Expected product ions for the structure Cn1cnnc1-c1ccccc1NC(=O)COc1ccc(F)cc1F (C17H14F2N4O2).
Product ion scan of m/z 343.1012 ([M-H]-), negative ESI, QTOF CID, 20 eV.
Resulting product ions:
#,Product m/z,rel_int,ion
1,295.100,1000,C16H12FN4O-
2,129.016,392,C6H3F2O-
3,343.101,360,C17H13F2N4O2-
4,323.094,343,C17H12FN4O2-
5,267.106,142,
6,139.019,79,
7,305.085,61,C17H10FN4O-
8,197.084,48,C11H9N4-
Ion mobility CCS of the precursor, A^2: 173.3
